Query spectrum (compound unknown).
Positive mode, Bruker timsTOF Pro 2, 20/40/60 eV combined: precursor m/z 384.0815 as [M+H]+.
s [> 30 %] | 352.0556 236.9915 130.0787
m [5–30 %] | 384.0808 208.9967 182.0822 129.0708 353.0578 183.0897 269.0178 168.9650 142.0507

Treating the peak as [M+H]+ leaves a neutral of 384.0815 - 1.0073 = 383.0742 Da.
Allowing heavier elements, C17H22BrNO4 fits at +2.6 ppm (RDBE 7).
Fragment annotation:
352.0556 C16H19BrNO3+, loss of methanol (CH4O)
269.0178 C12H14BrO2+, loss of C5H9NO2
236.9915 C11H10BrO+, loss of C6H13NO3
208.9967 C10H10Br+, loss of C7H13NO4
183.0897 C9H13NO3+, loss of C8H10BrO
182.0822 C9H12NO3+, loss of C8H11BrO
168.9650 C7H6Br+, loss of C10H17NO4
142.0507 C6H8NO3+, loss of C11H15BrO
Fragment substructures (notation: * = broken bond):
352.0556 *CCC(Cc1cccc(Br)c1)C(=O)N1CCC(C(=O)O)C1
269.0178 *C(=O)C(CCOC)Cc1cccc(Br)c1
236.9915 *CCC(Cc1cccc(Br)c1)C(*)=O
208.9967 *CCC(*)Cc1cccc(Br)c1
Correct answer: COCCC(Cc1cccc(Br)c1)C(=O)N1CCC(C(=O)O)C1 with formula C17H22BrNO4
